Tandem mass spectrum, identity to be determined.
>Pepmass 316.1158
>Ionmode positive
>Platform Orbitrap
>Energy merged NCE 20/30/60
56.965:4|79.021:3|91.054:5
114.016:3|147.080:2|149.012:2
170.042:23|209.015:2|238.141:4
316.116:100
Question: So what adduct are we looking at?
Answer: [M+Na]+
Question: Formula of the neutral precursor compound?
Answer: C15H19NO5
Question: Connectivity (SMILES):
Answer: COC(=O)COCC(=O)NC1CC(C)Oc2ccccc21
